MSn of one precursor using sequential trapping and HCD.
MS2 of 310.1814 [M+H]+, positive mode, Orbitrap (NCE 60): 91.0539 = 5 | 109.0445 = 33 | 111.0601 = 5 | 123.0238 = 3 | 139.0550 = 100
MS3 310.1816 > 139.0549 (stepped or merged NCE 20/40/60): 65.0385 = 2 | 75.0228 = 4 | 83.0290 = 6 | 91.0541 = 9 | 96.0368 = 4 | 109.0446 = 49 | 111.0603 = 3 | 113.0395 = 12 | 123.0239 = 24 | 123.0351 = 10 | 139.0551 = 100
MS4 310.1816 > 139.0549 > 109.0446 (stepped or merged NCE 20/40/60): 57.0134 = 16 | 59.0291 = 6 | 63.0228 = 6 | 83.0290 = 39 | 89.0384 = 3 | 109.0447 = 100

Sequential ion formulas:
C17H25FNO3+ -(C9H17NO2)-> C8H8FO+ -(CH2O)-> C7H6F+
FORMULA: C17H24FNO3
SMILES: O=C(OC)C(c1ccc(F)cc1)N(C)CCC1CCOCC1
